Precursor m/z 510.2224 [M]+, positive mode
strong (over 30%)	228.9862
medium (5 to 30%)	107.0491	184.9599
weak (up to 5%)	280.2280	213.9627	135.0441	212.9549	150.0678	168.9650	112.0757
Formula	C26H41BrNO4+
Fragments	228.9862 C9H10BrO2+; 184.9599 C7H6BrO+; 107.0491 C7H7O+
Smiles	COc1cc(Br)c(C[N+]2(CCOCCC3CCC4CC3C4(C)C)CCOCC2)cc1OC
Name	Pinaverium
Instrument	Orbitrap ID-X
Collision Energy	merged NCE 20/30/60
